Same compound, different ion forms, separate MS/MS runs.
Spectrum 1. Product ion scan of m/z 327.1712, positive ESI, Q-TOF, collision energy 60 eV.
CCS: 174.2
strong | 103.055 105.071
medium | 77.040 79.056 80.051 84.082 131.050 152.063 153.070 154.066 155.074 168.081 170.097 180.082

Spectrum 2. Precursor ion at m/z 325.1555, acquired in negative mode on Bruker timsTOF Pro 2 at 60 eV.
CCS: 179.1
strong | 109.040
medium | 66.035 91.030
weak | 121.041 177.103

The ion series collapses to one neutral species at 326.1639 from 327.1712 as [M+H]+; 326.1628 from 325.1555 as [M-H]-.
Deduce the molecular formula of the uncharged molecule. C19H22N2O3
Determine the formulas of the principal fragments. from the [M+H]+ precursor, 180.082 C13H10N+, 168.081 C12H10N+, 105.071 C8H9+, 103.055 C8H7+, 77.040 C6H5+
What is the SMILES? CC1(C(=O)O)CCN(C(=O)c2cccn2CCc2ccccc2)C1
